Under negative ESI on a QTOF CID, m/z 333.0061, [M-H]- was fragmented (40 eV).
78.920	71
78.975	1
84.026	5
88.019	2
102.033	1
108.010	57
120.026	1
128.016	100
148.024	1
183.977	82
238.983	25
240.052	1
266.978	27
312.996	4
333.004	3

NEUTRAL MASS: 334.0128
FORMULA: C12H13BrF2N2O2
PRECURSOR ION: C12H12BrF2N2O2-
FRAGMENTS: 266.978 C10H8BrN2O2-, 183.977 C7H7BrN-, 128.016 C5H3FNO2-, 108.010 C5H2NO2-, 78.920 Br-
DIAGNOSTIC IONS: 78.920 = bromide
SMILES: Cc1cc(Br)ccc1NC(=O)CNC(=O)C(C)(F)F
